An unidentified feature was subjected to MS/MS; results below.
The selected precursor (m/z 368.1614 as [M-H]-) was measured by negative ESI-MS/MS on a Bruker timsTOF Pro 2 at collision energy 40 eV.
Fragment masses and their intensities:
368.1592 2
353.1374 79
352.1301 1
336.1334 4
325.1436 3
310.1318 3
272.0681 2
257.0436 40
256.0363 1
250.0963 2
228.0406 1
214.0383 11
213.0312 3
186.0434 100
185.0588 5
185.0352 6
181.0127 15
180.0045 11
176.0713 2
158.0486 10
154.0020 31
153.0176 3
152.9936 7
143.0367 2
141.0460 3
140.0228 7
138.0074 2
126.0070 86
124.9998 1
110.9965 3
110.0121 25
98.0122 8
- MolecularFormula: C20H23N3O4
- Substructure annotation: amide, methoxy, benzene ring, pyrimidine
- Structure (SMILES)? COc1c(C(=O)N2CC3(CCCCC3)C2c2ccccc2)[nH]c(=O)[nH]c1=O
